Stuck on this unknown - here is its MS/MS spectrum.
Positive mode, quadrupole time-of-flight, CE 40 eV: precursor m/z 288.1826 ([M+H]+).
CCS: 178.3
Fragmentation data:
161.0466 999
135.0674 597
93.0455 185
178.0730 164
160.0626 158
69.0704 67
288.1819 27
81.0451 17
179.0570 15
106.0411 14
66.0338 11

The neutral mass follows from [M+H]+ as 288.1826 - 1.0073 = 287.1753 Da.
Mass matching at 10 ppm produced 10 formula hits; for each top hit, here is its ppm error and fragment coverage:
C15H21N5O +2.5 ppm, 99%
C13H26N3O2P -3.3 ppm, 99%
C14H26ClN3O -3.9 ppm, 90%
C14H25NO5 +7.1 ppm, 90%
Candidate C15H21N5O preferred (+2.5 ppm, RDBE 8); candidates such as C13H26N3O2P achieve the same coverage only with more heteroatom kinds.
Fragment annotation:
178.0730 C7H8N5O+, loss of C8H14
161.0466 C7H5N4O+, loss of C8H17N
160.0626 C7H6N5+, loss of C8H16O
135.0674 C6H7N4+, loss of C9H15NO
69.0704 C5H9+, loss of C10H13N5O
Each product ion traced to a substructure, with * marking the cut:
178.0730 *NC(=O)c1nc2nccc(C)n2n1
161.0466 *C(=O)c1nc2nccc(C)n2n1
135.0674 *c1nc2nccc(C)n2n1
69.0704 *C1CCCC1
Conclusion: N-(3-cyclopentylpropyl)-7-methyl-[1,2,4]triazolo[1,5-a]pyrimidine-2-carboxamide, C15H21N5O, Cc1ccnc2nc(C(=O)NCCCC3CCCC3)nn12.
